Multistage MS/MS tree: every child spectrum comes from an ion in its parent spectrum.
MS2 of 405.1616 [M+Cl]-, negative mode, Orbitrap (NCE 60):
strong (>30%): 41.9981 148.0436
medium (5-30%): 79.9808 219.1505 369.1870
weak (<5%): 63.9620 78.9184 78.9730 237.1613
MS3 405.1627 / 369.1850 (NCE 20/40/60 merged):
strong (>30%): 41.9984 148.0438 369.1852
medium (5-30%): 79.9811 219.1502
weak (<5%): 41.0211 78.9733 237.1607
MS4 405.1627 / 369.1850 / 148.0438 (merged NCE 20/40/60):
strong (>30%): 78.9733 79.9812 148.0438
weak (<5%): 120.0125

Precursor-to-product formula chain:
C18H30ClN2O4S-, minus ClH gives C18H29N2O4S-, minus C13H19NO2 gives C5H10NO2S-
- what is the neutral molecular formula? C18H30N2O4S
- Structure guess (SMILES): O=S(=O)(CC1CCC1)NC(=O)C1CCC(NC(=O)C2CCCC2)CC1
- Exam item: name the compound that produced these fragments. N-cyclobutylmethanesulfonyl-4-cyclopentaneamidocyclohexane-1-carboxamide
